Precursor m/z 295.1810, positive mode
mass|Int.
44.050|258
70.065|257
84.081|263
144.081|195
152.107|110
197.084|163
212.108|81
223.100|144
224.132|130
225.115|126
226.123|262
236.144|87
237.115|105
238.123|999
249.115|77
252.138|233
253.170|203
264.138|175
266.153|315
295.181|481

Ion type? [M+H]+. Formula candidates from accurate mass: C11H24ClFN6 (+0.8 ppm), C19H22N2O (+1.7 ppm), C11H26N4O3S (+3.9 ppm), C9H23FN8S (-4.5 ppm), C18H27ClO (-4.5 ppm); 8 CHNOPSFCl formulas within 5 ppm. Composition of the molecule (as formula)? C19H22N2O. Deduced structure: C1CCN2CCc3c4n(c5ccccc35)C(=O)CC1(CC)C42. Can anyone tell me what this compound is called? eburnamonine. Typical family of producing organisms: Apocynaceae. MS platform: Orbitrap ID-X. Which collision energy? NCE 45%.
